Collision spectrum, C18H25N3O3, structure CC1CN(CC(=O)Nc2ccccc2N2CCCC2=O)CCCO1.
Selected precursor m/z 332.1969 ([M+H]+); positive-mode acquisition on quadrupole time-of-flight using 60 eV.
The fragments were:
>30%:
84.081; 86.096; 128.107
5-30%:
100.076; 70.065; 72.081; 85.065
<5%:
159.093
